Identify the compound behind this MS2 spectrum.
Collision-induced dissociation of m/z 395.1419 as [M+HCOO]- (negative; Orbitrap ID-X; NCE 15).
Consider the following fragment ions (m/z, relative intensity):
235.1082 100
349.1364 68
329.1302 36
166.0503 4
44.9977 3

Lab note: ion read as [M+HCOO]-, so M = 395.1419 - 44.9982 = 350.1437 Da.
Of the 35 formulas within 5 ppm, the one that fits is C18H20F2N2O3 (-1.4 ppm, RDBE 9).
Fragment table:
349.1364 C18H19F2N2O3-, loss of formic acid from the adduct (CH2O2)
329.1302 C18H18FN2O3-, loss of CH3FO2
235.1082 C12H15N2O3-, loss of C7H6F2O2
Assigned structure CCc1cc(C(=O)NC(CC)C(O)c2c(F)cccc2F)cc(=O)[nH]1; molecular formula C18H20F2N2O3.
